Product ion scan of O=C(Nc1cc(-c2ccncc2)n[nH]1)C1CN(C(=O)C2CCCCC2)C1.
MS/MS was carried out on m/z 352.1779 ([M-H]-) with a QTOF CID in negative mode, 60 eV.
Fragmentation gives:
intense: 159.0675	171.0680	185.0465 | moderate: 169.0520 | faint: 144.0545
